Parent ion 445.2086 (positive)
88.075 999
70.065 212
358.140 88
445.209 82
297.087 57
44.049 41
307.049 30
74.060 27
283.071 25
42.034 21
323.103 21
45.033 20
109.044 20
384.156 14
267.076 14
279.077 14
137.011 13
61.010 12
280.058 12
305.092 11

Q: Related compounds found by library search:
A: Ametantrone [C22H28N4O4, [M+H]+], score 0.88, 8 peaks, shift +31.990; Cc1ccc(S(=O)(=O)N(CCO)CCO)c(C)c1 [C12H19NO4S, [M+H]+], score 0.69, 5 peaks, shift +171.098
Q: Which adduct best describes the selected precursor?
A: [M+H]+
Q: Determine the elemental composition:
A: C22H28N4O6
Q: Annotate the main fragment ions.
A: 358.140 C18H20N3O5+, 88.075 C4H10NO+, 70.065 C4H8N+
Q: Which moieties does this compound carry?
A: ketone, phenol, alcohol, secondary amine, aniline nitrogen, benzene ring
Q: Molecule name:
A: mitoxantrone
Q: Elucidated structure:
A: O=C1c2c(O)ccc(O)c2C(=O)c2c(NCCNCCO)ccc(NCCNCCO)c21
Q: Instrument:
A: Orbitrap ID-X
Q: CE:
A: NCE 20/30/60 merged
